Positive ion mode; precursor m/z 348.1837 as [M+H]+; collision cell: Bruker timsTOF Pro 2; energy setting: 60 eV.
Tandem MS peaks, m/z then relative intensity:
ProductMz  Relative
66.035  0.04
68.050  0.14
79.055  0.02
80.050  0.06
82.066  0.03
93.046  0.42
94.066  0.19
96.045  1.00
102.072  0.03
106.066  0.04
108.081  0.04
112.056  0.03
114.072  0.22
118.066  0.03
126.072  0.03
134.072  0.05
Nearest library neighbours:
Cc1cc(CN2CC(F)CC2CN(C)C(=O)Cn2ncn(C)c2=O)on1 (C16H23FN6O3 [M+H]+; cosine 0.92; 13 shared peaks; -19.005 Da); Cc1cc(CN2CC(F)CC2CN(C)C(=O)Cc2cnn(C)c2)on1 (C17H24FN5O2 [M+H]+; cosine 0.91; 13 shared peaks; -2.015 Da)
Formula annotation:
C17H22FN5O2
What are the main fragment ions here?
134.072 C7H8N3+; 126.072 C7H9FN+; 114.072 C6H9FN+; 102.072 C5H9FN+; 96.045 C5H6NO+; 94.066 C6H8N+; 68.050 C4H6N+
Suggested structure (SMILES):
Cc1cnc(C(=O)N(C)CC2CC(F)CN2Cc2cc(C)no2)cn1
